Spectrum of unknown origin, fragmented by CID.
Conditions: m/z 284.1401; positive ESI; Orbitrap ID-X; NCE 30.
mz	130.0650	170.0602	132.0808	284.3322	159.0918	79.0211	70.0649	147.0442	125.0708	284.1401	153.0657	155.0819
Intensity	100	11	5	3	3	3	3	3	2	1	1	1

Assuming [M+H]+, what neutral mass results? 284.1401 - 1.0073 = 283.1328 Da.
We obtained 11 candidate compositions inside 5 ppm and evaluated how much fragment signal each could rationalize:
C13H18FN3O3 -1.4 ppm, 90%
C8H19ClFN7O +1.6 ppm, 94%
C7H19FN7O2P +2.2 ppm, 97%
C16H17N3O2 +2.6 ppm, 98%
Tie-break: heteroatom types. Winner C16H17N3O2 (+2.6 ppm, RDBE 10); runner-up C7H19FN7O2P needs more element kinds.
Reading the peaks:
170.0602 C11H8NO+, loss of C5H10N2O
159.0918 C10H11N2+, loss of C6H7NO2; tryptophan immonium
132.0808 C9H10N+, loss of C7H8N2O2
130.0650 C9H8N+, loss of C7H10N2O2; indolylmethyl (quinolinium)
Here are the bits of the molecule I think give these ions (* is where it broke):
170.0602 *C(=O)C(*)Cc1c[nH]c2ccccc12
159.0918 *NC(*)Cc1c[nH]c2ccccc12
132.0808 *Cc1c[nH]c2ccccc12
130.0650 *Cc1c[nH]c2ccccc12
These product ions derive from O=C1NC(Cc2c[nH]c3ccccc23)C(=O)N2CCCC12, molecular formula C16H17N3O2.
Into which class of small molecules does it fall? Organic acids and derivatives > Carboxylic acids and derivatives > Amino acids, peptides, and analogues
